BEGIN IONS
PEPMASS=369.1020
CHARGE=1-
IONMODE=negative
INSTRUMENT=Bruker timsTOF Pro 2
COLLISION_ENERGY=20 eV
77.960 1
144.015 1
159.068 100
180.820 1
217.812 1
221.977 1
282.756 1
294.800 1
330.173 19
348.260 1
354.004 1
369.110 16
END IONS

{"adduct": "[M-H]-", "neutral_mass": "370.1100", "formula": "C18H18N4O3S", "smiles": "CC(C)S(=O)(=O)c1ccccc1C(=O)Nc1cccc(-c2ncn[nH]2)c1", "name": "2-(propane-2-sulfonyl)-N-[3-(4H-1,2,4-triazol-3-yl)phenyl]benzamide"}
